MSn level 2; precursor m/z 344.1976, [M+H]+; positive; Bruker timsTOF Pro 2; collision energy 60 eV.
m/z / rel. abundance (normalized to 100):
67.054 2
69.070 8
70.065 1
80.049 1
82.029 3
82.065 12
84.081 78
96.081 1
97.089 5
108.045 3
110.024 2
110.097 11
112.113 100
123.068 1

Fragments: 112.113 C7H14N+, 110.097 C7H12N+, 84.081 C5H10N+, 82.065 C5H8N+, 69.070 C5H9+
Formula: C19H25N3O3
Rdbe: 9
Smiles: CCN1CCC(N(C(=O)c2cc(C)no2)c2ccccc2OC)CC1
